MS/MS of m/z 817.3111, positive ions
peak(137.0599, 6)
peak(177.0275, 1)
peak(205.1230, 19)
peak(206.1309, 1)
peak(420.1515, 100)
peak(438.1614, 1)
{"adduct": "[2M+Na]+", "formula": "C19H22F3N3O3", "fragments": "137.0599 C8H9O2+", "groups": "amide; methoxy; benzene ring; pyrazole; trifluoromethyl", "smiles": "COc1ccc(CNC(=O)c2cnn(CC(F)(F)F)c2)cc1OC1CCCC1", "name": "N-{[3-(cyclopentyloxy)-4-methoxyphenyl]methyl}-1-(2,2,2-trifluoroethyl)-1H-pyrazole-4-carboxamide", "instrument": "Bruker timsTOF Pro 2", "collision_energy": "60 eV", "ccs": "273.8"}
